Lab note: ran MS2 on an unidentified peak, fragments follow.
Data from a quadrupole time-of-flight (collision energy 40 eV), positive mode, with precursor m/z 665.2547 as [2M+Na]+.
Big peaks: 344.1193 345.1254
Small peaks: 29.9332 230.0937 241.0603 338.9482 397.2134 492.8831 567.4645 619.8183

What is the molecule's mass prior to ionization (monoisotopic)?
321.1325
Precursor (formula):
C30H38N6NaO10+
Which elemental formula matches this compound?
C15H19N3O5
Index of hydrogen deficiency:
8
functional_groups:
carboxylic acid, amide, pyrrolidine, pyrimidine
Structural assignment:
O=C(O)C1CC2CCCCC2N1C(=O)Cn1ccc(=O)[nH]c1=O
